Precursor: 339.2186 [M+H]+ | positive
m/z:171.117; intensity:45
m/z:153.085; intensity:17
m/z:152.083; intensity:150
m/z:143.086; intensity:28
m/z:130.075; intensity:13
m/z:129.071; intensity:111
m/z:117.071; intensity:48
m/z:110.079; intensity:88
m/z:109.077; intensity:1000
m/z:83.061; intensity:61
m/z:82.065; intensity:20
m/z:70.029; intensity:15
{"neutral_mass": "338.2107", "formula": "C20H26N4O", "fragments": "171.117 C13H15+, 152.083 C7H10N3O+, 129.071 C10H9+, 117.071 C9H9+, 109.077 C6H9N2+, 83.061 C4H7N2+", "smiles": "CC(NC(=O)NCC1CC12CCCc1ccccc12)c1cnn(C)c1", "instrument": "Bruker timsTOF Pro 2", "collision_energy": "40 eV", "ccs": "174.8"}
